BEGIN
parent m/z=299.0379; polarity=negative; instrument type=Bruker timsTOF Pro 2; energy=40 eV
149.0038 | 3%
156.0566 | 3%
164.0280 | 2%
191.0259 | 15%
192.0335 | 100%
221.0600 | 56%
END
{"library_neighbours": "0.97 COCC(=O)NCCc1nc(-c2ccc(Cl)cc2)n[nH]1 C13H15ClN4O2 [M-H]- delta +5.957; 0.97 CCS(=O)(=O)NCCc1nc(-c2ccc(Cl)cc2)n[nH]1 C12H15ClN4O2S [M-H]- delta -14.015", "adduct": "[M-H]-", "formula": "C11H13ClN4O2S", "fragments": "221.0600 C10H10ClN4-, 192.0335 C9H7ClN3-", "smiles": "CS(=O)(=O)NCCc1nc(-c2ccc(Cl)cc2)n[nH]1"}
